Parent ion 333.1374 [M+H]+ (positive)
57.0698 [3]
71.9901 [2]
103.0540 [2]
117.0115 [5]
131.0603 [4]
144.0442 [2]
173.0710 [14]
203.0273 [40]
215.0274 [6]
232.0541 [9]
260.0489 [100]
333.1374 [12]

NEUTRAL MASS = 332.1307
FORMULA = C16H20N4O2S
DIAGNOSTIC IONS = 57.0698 = butyl cation
RDBE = 9
GROUPS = amide, thioether, benzene ring, pyrimidine
SMILES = CC(C)(C)NC(=O)CSc1nc(=O)c(-c2ccccc2)c(N)[nH]1
INSTRUMENT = Orbitrap ID-X
COLLISION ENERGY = NCE 15/20/60 merged
